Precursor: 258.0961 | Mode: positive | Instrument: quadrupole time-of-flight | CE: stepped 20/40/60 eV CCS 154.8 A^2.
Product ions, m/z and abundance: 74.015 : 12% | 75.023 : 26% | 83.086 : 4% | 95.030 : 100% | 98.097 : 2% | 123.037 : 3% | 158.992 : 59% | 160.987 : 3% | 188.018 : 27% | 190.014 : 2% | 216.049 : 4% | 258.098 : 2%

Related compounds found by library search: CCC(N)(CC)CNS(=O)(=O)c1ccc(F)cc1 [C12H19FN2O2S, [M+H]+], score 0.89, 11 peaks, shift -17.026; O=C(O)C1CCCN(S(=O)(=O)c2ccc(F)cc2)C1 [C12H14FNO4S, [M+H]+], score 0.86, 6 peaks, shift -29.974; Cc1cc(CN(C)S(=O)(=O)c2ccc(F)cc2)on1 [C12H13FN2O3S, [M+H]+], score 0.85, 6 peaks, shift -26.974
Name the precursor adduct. [M+H-NH3]+
Give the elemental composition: C12H19FN2O2S
Fragment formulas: 188.018 C7H7FNO2S+, 158.992 C6H4FO2S+, 95.030 C6H4F+, 83.086 C6H11+, 75.023 C6H3+, 74.015 C6H2+
SMILES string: CCC(N)(CC)CNS(=O)(=O)c1cccc(F)c1
Annotated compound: N-(2-amino-2-ethylbutyl)-3-fluorobenzene-1-sulfonamide
